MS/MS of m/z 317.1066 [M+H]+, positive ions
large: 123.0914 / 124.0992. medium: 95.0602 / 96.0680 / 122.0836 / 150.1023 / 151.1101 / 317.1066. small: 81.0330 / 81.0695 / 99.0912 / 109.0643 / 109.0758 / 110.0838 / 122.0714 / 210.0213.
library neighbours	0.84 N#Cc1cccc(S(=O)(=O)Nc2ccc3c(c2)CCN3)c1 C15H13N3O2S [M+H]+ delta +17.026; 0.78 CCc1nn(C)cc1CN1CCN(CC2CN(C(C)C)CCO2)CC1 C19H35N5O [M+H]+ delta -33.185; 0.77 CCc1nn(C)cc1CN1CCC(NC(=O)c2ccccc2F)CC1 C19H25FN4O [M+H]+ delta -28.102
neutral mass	316.0994
formula	C15H16N4O2S
fragments	150.1023 C8H12N3+; 124.0992 C7H12N2+; 123.0914 C7H11N2+; 122.0836 C7H10N2+; 96.0680 C5H8N2+
smiles	CCn1cnc2c1CN(S(=O)(=O)c1ccc(C#N)cc1)CC2
name	4-({3-ETHYL-3H,4H,5H,6H,7H-IMIDAZO[4,5-C]PYRIDIN-5-YL}SULFONYL)BENZONITRILE
instrument	Orbitrap ID-X
collision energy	45% (normalized)
